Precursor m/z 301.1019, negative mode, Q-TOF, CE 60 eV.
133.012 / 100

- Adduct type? [M-H]-
- Formulas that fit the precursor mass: C7H20FN6O2PS (+0.6 ppm), C16H18N2O2S (+0.9 ppm), C12H24ClFO3S (-8.9 ppm); 49 CHNOPSFCl formulas within 10 ppm
- Write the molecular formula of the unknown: C16H18N2O2S
- Main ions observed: 133.012 C8H5S-
- To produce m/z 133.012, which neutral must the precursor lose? C8H12N2O2
- Substructures: amide, lactam, benzene ring, thiophene
- Candidate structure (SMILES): CC(NC(=O)C1CCNC(=O)C1)c1cc2ccccc2s1
